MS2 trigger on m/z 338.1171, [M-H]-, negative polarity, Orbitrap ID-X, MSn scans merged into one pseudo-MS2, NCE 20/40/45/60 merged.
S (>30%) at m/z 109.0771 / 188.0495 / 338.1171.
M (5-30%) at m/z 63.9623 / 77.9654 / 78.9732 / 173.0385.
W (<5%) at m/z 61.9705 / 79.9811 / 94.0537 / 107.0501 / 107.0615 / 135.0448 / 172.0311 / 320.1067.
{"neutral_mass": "339.1253", "formula": "C15H21N3O4S", "groups": "alcohol, sulfonamide, furan, pyrazole", "smiles": "Cc1nn(C)c(C)c1S(=O)(=O)NCC1(O)CCCc2occc21"}
